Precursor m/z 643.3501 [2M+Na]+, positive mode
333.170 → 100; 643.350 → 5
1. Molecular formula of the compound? C18H22N4O
2. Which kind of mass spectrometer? Bruker timsTOF Pro 2
3. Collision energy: 20/40/60 eV combined
4. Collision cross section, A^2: 263.7
